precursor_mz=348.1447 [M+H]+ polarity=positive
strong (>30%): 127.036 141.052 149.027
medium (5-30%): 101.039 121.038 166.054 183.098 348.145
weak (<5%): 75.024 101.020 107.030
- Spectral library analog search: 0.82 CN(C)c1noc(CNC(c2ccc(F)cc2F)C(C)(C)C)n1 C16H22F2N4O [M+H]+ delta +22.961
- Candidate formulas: C16H23F2NO3S (+2.2 ppm), C9H26N5O5PS (-5.2 ppm), C11H26NO9P (+8.4 ppm), C13H19F2N5O4 (-8.9 ppm); 65 CHNOPSFCl formulas within 10 ppm
- From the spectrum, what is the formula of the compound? C16H23F2NO3S
- Annotate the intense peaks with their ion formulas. 166.054 C5H12NO3S+; 149.027 C5H9O3S+; 127.036 C7H5F2+
- Annotated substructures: amide; sulfone; benzene ring; aryl fluoride
- Canonical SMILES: C(CCS(C)(=O)=O)C(=O)NC(c1ccc(F)cc1F)C(C)(C)C
- Instrument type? Bruker timsTOF Pro 2
- CE: stepped 20/40/60 eV
- Collision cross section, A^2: 180.1
